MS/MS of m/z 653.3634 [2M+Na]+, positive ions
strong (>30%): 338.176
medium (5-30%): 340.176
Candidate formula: C16H29NO3S. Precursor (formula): C32H58N2NaO6S2+. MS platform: Bruker timsTOF Pro 2. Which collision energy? 40 eV. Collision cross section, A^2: 255.8.
